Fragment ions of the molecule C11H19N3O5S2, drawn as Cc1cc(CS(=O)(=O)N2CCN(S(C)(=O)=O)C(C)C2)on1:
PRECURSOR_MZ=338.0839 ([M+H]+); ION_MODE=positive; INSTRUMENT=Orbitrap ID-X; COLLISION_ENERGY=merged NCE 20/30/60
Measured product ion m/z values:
(274.123 349)
(265.109 131)
(214.098 472)
(196.145 177)
(191.085 654) (C7H15N2O2S+)
(177.070 235) (C6H13N2O2S+)
(176.095 913)
(145.076 320)
(135.080 312)
(120.044 525)
(115.054 118)
(98.084 218) (C5H10N2+)
(97.076 294) (C5H9N2+)
(96.044 999) (C5H6NO+)
(95.060 156) (C5H7N2+)
(81.070 157)
(70.065 131) (C4H8N+)
(68.049 256) (C4H6N+)
